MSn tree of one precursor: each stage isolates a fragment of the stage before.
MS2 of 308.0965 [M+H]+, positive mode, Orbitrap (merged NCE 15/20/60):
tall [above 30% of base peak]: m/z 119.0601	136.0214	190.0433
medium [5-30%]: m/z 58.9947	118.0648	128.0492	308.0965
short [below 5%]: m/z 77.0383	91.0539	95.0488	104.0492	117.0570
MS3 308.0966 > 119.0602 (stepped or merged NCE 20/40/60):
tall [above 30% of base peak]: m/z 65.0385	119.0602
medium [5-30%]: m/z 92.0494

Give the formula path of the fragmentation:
C16H14N5S+ -(C9H7N3S)-> C7H7N2+
FORMULA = C16H13N5S
SMILES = c1ccc(Nc2nnc(Cn3cnc4ccccc43)s2)cc1
